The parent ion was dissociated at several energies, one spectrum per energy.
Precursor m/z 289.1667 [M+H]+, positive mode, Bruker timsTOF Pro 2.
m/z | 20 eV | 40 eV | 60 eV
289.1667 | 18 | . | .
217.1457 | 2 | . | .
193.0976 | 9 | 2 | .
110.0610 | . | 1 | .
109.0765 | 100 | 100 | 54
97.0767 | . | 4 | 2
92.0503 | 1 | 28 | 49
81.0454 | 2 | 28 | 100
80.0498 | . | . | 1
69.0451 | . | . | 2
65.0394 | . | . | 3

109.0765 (C6H9N2+) rules the low-energy spectrum, and 81.0454 (C4H5N2+) rules the high-energy one.
Can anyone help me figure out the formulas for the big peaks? 109.0765 C6H9N2+; 92.0503 C6H6N+; 81.0454 C4H5N2+
Formula: C15H20N4O2
Best-matching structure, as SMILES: CCn1ccnc1CN(CCC(=O)O)Cc1cccnc1
